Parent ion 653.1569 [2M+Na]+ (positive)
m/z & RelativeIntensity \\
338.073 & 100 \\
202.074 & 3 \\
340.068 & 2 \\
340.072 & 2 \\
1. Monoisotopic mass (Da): 315.0842
2. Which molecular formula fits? C16H14FN3OS
3. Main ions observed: 338.073 C16H14FN3NaOS+; 202.074 C9H10FN3Na+
4. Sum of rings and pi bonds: 11
5. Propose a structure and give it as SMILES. c1cc(F)c(CN2CCNC(=O)C2c2cccs2)cc1C#N
6. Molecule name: 4-fluoro-3-{[3-oxo-2-(thiophen-2-yl)piperazin-1-yl]methyl}benzonitrile
7. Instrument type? Bruker timsTOF Pro 2
8. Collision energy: stepped 20/40/60 eV
9. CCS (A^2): 252.1
